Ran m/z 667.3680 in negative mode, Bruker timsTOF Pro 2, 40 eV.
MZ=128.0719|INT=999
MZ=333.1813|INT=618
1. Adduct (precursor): [2M-H]-
2. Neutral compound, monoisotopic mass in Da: 334.1893
3. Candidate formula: C18H26N2O4
4. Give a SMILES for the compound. C1CC(C(=O)O)CN(C(=O)NCCOc2ccccc2C(C)C)C1
